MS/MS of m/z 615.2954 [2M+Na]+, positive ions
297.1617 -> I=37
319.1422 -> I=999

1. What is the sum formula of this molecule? C18H20N2O2
2. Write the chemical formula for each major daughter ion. 319.1422 C18H20N2NaO2+
3. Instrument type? Bruker timsTOF Pro 2
4. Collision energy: 20 eV
5. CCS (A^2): 250.2
